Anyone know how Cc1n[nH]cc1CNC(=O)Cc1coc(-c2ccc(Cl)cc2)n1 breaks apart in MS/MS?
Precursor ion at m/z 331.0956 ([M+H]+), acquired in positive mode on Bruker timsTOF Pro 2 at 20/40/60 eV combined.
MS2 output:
BIG PEAKS, 30-100%: 95.0608 237.0433
MID-SIZE PEAKS, 5-30%: 137.0160 138.9951 192.0214 206.0375 220.0163 249.0435
SMALL PEAKS, 0-5%: 68.0506 102.0467 110.9996 164.0273 286.0734 331.0971
